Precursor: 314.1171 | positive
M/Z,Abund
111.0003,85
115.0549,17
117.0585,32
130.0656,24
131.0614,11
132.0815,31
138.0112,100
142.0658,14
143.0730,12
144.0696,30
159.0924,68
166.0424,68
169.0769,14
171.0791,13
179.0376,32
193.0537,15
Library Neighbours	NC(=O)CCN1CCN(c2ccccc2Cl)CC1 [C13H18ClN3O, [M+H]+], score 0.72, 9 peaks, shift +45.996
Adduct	[M+H]+
Candidate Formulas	C13H19N3O4S (+0.6 ppm), C16H16ClN5 (+1.3 ppm), C13H16FN3O5 (+7.7 ppm); 47 CHNOPSFCl formulas within 10 ppm
Formula	C16H16ClN5
Smiles	CCc1c(NCc2ncccn2)cnn1-c1ccc(Cl)cc1
Name	1-(4-chlorophenyl)-5-ethyl-N-[(pyrimidin-2-yl)methyl]-1H-pyrazol-4-amine
Instrument	Bruker timsTOF Pro 2
Collision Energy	60 eV
Ccs	177.9
